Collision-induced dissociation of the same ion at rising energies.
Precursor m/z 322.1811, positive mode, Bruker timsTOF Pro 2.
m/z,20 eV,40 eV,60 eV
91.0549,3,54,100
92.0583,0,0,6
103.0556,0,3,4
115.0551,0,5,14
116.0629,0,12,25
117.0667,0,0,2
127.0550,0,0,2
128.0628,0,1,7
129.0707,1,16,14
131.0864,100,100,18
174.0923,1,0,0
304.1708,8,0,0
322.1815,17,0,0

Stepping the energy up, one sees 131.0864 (C10H11+) lose its lead to 91.0549 (C7H7+).
Adduct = [M+H]+
Fragments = 131.0864 C10H11+, 129.0707 C10H9+, 116.0629 C9H8+, 115.0551 C9H7+, 91.0549 C7H7+
Formula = C21H23NO2
Smiles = O=C(NC1CC(c2ccccc2)C1)C1(O)CCc2ccccc2C1
